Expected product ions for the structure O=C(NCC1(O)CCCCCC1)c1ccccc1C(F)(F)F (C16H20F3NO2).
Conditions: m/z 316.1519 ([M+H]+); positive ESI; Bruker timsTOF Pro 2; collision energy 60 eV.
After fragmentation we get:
mz_array = np.array([145.026, 173.019, 173.023, 67.054, 130.030, 102.036, 125.021, 95.009, 95.029, 174.017, 173.012, 79.056, 79.053, 74.014])
intensity_array = np.array([1.00, 0.20, 0.16, 0.12, 0.10, 0.08, 0.07, 0.06, 0.05, 0.03, 0.03, 0.03, 0.03, 0.03])
CCS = 166.8
